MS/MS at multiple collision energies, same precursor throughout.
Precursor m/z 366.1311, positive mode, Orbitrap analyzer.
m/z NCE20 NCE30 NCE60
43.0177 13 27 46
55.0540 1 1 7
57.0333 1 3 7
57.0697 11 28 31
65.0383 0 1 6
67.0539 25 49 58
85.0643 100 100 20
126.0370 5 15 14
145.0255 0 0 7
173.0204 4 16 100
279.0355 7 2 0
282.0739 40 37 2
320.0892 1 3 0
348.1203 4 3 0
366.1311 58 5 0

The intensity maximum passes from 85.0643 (C5H9O+) at low energy to 173.0204 (C8H4F3O+) at high energy.
- What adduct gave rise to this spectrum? [M+H]+
- Major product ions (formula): 282.0739 C14H11F3NO2+; 173.0204 C8H4F3O+; 85.0643 C5H9O+; 67.0539 C5H7+; 57.0697 C4H9+; 43.0177 C2H3O+
- What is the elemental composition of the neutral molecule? C19H18F3NO3
- Best-matching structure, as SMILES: O=C(Nc1ccc(OCC2CCCO2)cc1)c1cccc(C(F)(F)F)c1
